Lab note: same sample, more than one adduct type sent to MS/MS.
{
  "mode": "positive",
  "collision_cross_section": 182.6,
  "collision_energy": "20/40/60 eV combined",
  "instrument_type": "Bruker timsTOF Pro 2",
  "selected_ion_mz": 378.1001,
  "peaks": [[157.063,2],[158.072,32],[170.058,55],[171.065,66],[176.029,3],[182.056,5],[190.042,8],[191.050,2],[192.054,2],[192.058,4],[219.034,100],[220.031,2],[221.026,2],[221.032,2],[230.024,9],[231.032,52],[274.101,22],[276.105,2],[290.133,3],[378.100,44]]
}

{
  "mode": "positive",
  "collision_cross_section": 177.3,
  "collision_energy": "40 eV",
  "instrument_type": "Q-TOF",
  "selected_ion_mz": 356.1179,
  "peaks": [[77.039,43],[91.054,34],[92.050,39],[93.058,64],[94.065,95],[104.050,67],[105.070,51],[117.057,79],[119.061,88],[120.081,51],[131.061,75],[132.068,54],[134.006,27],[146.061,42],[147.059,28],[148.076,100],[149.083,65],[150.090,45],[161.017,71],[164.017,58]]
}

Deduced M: 355.1109 from 378.1001 as [M+Na]+; 355.1106 from 356.1179 as [M+H]+.
Neutral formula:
C17H17N5O2S
Label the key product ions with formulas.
from the [M+Na]+ precursor, 231.032 C8H8N4NaOS+, 219.034 C9H7N4OS+, 170.058 C9H9NNaO+
SMILES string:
CC(C(=O)Nc1ccccc1)S(=O)Cc1nnnn1-c1ccccc1
